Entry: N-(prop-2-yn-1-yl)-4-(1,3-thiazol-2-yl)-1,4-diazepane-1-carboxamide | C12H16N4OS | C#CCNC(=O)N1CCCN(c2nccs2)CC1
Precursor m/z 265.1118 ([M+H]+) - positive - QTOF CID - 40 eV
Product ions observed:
large, above 30% of base peak: 113.017 [C4H5N2S+] 127.033 [C5H7N2S+] 141.049 [C6H9N2S+] 182.039 [C7H8N3OS+] 210.071 [C9H12N3OS+]. medium, 5-30%: 100.022 139.033 [C6H7N2S+] 184.091 [C8H14N3S+].
